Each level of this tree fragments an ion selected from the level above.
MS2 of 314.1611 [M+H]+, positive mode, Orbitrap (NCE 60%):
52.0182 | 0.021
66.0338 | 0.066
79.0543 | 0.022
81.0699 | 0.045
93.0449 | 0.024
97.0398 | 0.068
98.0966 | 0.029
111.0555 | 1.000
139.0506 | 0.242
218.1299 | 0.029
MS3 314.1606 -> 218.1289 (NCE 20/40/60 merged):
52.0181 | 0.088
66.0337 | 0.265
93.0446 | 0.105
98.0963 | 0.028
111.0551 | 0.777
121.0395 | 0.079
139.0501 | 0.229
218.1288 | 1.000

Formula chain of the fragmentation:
C16H20N5O2+ -(C4H4N2O)-> C12H16N3O+
Formula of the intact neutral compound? C16H19N5O2. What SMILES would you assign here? c1(C)cnc(C(=O)N2CCC(COc3ncccn3)CC2)cn1.
